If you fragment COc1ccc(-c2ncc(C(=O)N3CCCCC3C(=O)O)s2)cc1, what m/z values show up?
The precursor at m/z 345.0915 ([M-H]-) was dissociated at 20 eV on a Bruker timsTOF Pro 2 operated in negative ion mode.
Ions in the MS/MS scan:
mz = [168.0491, 190.0331, 267.1140, 286.0775, 301.1022, 345.0920]
rel = [6, 25, 5, 6, 100, 24]
assignment = ["", "C10H8NOS-", "", "C15H14N2O2S-", "C16H17N2O2S-", "C17H17N2O4S-"]
CCS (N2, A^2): 190.4
